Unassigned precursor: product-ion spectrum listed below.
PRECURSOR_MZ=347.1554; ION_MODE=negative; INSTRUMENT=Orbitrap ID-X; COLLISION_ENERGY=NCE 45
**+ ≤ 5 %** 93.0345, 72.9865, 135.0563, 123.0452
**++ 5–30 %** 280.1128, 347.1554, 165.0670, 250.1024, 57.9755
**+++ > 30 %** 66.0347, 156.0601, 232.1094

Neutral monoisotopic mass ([M-H]-): 347.1554 + 1.0073 = 348.1627 Da
25 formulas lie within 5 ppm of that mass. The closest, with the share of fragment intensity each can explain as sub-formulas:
C10H24N10S2 0.0 ppm, 65%
C14H25FN4O3S -1.3 ppm, 74%
C17H24N4O2S +2.0 ppm, 100%
C16H26ClFN2O3 +3.1 ppm, 72%
C12H25ClN8S +4.4 ppm, 62%
Chosen: C17H24N4O2S. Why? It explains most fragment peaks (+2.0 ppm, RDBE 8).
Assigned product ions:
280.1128 C13H18N3O2S-, loss of C4H5N
250.1024 C12H16N3OS-, loss of C5H7NO
156.0601 C6H10N3S-, loss of C11H13NO2
66.0347 C4H4N-, loss of C13H19N3O2S
Putative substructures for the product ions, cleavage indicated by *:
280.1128 *C1(CC(=O)Nc2nnc(CC(C)C)s2)CCOCC1
156.0601 *Nc1nnc(CC(C)C)s1
66.0347 *n1cccc1
What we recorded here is EiM08-38804, with formula C17H24N4O2S and SMILES CC(C)Cc1nnc(NC(=O)CC2(n3cccc3)CCOCC2)s1.
